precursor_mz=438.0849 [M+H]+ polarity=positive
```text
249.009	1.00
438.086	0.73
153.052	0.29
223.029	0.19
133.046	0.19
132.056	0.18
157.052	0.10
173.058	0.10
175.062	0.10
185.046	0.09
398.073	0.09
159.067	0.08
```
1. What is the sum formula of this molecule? C18H14F3N5O3S
2. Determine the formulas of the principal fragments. 398.073 C18H13FN5O3S+; 173.058 C9H8F3+
3. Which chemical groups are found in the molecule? amide, sulfonamide, benzene ring, trifluoromethyl
4. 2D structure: O=C(NCCc1ccc(C(F)(F)F)cc1)c1nc2n(n1)-c1ccccc1S(=O)(=O)N2
5. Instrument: Bruker timsTOF Pro 2
6. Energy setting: stepped 20/40/60 eV
7. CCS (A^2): 196.8
